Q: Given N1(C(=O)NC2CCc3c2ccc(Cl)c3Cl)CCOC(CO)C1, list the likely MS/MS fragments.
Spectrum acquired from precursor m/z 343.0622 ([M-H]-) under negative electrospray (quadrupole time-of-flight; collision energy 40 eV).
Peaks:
80.050|65%
86.061|40%
98.062|22%
144.960|63%
182.977|100%
197.987|16%
225.981|7%
CCS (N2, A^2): 176.1
